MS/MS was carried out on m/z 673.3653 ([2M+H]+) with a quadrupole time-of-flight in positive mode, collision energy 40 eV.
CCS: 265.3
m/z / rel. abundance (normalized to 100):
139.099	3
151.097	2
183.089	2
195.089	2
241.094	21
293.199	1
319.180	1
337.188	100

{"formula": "C16H24N4O4", "fragments": "337.188 C16H25N4O4+", "groups": "carboxylic acid, amide", "smiles": "N1(C(=O)COC2CCCCC2C)Cc2nnc(C)n2CC1C(=O)O", "name": "3-methyl-7-{2-[(2-methylcyclohexyl)oxy]acetyl}-5H,6H,7H,8H-[1,2,4]triazolo[4,3-a]pyrazine-6-carboxylic acid"}
